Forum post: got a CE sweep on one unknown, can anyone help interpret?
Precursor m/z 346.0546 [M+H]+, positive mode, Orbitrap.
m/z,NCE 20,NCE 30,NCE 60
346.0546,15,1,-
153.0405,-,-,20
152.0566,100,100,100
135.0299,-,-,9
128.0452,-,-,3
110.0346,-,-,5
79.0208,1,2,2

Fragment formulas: 153.0405 C5H5N4O2+; 152.0566 C5H6N5O+
Formula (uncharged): C10H12N5O7P
Which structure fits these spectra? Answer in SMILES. NC1=NC(=O)C2N=CN(C3OC4COP(=O)(O)OC4C3O)C2=N1
